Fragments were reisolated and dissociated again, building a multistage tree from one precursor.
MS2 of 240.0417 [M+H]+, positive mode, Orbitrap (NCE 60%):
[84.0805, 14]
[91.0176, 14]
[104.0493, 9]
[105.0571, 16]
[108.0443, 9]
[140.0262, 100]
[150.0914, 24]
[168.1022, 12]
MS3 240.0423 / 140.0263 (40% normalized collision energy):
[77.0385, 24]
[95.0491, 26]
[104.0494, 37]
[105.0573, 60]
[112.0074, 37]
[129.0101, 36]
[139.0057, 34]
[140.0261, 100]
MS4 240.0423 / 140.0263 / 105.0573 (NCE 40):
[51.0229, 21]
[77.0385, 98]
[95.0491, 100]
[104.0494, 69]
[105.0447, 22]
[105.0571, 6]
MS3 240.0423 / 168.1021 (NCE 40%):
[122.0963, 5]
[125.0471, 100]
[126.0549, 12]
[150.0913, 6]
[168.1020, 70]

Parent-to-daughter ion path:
C11H11ClNO3+, minus C4H4O3 gives C7H7ClN+, minus Cl gives C7H7N+
1. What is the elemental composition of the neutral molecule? C11H10ClNO3
2. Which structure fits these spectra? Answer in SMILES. O=C(O)C1CC(=O)N(c2cccc(Cl)c2)C1
3. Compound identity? 1-(3-chlorophenyl)-5-oxopyrrolidine-3-carboxylic acid
